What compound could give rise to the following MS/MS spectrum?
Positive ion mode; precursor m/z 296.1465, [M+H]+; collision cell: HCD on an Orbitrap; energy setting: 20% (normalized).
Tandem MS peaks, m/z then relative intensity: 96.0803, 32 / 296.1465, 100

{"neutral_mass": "295.1395", "formula": "C19H21NS", "rdbe": "10", "name": "Pizotifen", "smiles": "CN1CCC(=C2c3ccccc3CCc3sccc32)CC1"}
